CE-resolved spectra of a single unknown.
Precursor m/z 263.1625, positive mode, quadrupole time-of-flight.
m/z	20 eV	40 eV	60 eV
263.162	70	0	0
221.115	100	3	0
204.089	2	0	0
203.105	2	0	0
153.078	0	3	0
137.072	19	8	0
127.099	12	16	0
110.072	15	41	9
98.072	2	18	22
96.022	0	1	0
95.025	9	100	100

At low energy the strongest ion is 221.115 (C9H13N6O+), but at high energy 95.025 (C4H3N2O+) outgrows it.
Adduct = [M+H]+
Fragments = 221.115 C9H13N6O+, 137.072 C7H9N2O+, 127.099 C5H11N4+, 110.072 C5H8N3+, 98.072 C4H8N3+, 95.025 C4H3N2O+
Formula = C12H18N6O
Name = N-[(4,5-dimethyl-4H-1,2,4-triazol-3-yl)methyl]-1-(propan-2-yl)-1H-pyrazole-5-carboxamide
Smiles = n1ccc(C(=O)NCc2nnc(C)n2C)n1C(C)C
